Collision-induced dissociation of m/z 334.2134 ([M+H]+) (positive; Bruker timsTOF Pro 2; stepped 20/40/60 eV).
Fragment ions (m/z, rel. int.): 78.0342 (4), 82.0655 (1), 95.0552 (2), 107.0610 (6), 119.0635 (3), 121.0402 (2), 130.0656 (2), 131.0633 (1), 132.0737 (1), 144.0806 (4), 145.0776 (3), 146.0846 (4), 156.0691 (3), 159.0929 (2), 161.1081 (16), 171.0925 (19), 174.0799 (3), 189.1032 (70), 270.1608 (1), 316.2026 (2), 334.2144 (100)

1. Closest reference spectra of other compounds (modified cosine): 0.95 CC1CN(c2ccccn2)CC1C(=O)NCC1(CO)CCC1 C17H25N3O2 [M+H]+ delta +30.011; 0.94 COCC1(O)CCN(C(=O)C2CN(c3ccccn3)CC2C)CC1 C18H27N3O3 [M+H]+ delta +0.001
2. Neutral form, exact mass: 333.2052
3. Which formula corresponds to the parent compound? C18H27N3O3
4. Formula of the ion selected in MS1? C18H28N3O3+
5. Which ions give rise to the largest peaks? 189.1032 C11H13N2O+, 171.0925 C11H11N2+, 161.1081 C10H13N2+
6. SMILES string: CCOC1CC(O)(CNC(=O)C2CN(c3ccccn3)CC2C)C1
7. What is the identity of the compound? (3S,4S)-N-[(3-ethoxy-1-hydroxycyclobutyl)methyl]-4-methyl-1-(pyridin-2-yl)pyrrolidine-3-carboxamide
